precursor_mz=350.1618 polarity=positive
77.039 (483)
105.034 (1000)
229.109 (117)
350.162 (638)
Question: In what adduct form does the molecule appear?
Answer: [M+H]+
Question: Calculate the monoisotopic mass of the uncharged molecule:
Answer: 349.1539
Question: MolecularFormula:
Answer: C19H19N5O2
Question: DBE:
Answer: 13
Question: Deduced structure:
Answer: Cc1ccnc(-c2noc(C3CCCN(C(=O)c4ccccc4)C3)n2)n1
Question: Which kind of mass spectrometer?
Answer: Bruker timsTOF Pro 2
Question: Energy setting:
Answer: 20/40/60 eV combined
Question: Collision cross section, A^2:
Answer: 178.1
